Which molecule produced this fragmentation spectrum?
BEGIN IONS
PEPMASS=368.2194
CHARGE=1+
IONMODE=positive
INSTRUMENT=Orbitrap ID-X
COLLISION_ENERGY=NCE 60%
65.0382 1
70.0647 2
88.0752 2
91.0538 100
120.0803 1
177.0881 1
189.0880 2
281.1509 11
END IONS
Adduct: [M+H]+
Formula: C19H25N7O
Smiles: Cn1ncc2c(NCc3ccccc3)nc(N3CCN(CCO)CC3)nc21
